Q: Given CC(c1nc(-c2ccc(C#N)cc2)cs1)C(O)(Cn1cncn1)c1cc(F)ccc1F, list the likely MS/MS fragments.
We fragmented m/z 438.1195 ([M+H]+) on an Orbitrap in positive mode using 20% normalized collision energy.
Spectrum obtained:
big peaks [30-100%]:
215.064 [C12H11N2S+], 224.063 [C10H8F2N3O+]
mid-size peaks [5-30%]:
369.087 [C20H15F2N2OS+]
